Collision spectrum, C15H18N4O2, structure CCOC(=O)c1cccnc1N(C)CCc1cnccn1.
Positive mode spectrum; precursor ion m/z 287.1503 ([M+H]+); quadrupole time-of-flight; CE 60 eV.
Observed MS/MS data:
78.035 278
80.050 235
92.050 999
107.061 365
108.045 363
109.077 201
135.056 312
137.072 335
